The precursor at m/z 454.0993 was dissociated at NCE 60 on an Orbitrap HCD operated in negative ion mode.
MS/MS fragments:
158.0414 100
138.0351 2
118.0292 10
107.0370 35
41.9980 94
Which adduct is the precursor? [M+Cl]-. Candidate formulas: C16H31Cl2NO5S (-0.2 ppm), C20H19F2N3O5 (+1.5 ppm), C13H27FN3O7PS (+1.8 ppm), C9H22ClF4N7O5 (-1.9 ppm), C25H22ClNO3 (+2.6 ppm); 90 CHNOPSFCl formulas within 5 ppm. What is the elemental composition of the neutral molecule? C20H19F2N3O5. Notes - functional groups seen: lactam; urea; benzene ring. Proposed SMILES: O=C(Nc1ccc(OC(F)F)cc1)NC1CC(=O)N(c2ccc3c(c2)OCCO3)C1.
